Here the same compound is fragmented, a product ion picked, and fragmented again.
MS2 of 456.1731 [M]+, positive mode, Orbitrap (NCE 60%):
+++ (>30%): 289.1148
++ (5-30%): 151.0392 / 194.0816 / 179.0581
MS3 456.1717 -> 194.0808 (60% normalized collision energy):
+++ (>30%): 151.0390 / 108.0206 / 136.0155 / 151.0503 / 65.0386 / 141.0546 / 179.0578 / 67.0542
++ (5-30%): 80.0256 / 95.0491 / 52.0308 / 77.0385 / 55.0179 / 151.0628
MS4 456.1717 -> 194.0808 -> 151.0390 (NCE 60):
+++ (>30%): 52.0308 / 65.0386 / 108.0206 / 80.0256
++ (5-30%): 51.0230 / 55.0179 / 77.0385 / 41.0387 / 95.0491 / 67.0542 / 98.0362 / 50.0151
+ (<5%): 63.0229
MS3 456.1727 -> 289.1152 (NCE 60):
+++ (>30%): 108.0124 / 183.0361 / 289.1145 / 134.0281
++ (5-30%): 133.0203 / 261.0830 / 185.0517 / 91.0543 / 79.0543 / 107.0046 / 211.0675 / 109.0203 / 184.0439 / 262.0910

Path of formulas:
C28H27NO3P+ -(C18H15P)-> C10H12NO3+ -(C2H5N)-> C8H7O3+
C28H27NO3P+ -(C8H9NO3)-> C20H18P+
FORMULA: C28H27NO3P+
SMILES: COc1cc(C(=O)NCC[P+](c2ccccc2)(c2ccccc2)c2ccccc2)ccc1O
